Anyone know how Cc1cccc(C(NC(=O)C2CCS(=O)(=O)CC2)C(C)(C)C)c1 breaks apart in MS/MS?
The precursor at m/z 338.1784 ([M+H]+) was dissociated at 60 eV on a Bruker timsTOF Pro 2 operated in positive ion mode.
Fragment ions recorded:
105.070 (100) [C8H9+]  119.086 (43)  91.055 (20) [C7H7+]  103.055 (14) [C8H7+]  117.070 (13)  77.039 (13) [C6H5+]  79.055 (13) [C6H7+]  93.070 (2) [C7H9+]
